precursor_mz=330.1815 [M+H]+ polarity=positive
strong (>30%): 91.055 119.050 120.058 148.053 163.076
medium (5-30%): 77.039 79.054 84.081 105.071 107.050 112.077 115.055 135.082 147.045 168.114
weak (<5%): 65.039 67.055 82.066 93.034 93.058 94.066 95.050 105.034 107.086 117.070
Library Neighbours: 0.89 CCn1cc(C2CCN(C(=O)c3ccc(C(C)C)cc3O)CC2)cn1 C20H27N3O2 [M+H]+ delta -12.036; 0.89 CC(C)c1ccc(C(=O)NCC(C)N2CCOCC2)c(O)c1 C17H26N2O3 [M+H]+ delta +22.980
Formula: C18H23N3O3
Fragments: 163.076 C10H11O2+, 148.053 C7H6N3O+, 120.058 C6H6N3+, 119.050 C8H7O+, 91.055 C7H7+
Smiles: Cc1noc(C2CCN(C(=O)c3ccc(C(C)C)cc3O)CC2)n1
Instrument: Bruker timsTOF Pro 2
Collision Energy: 60 eV
Ccs: 186.2
